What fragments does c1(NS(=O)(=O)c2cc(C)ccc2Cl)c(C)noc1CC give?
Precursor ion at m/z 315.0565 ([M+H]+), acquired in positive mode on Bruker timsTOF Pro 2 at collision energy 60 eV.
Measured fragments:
|Product m/z|RelativeIntensity|assignment|
|---:|---:|---:|
|72.985|4.4||
|83.061|3.7|C4H7N2+|
|89.039|91.4|C7H5+|
|91.054|6.6|C7H7+|
|99.000|60.4||
|104.956|3.3||
|109.011|15.3|C6H5S+|
|110.019|7.8|C6H6S+|
|111.056|4.1|C5H7N2O+|
|112.008|4.6||
|125.016|100.0||
|144.988|2.9|C6H6ClS+|
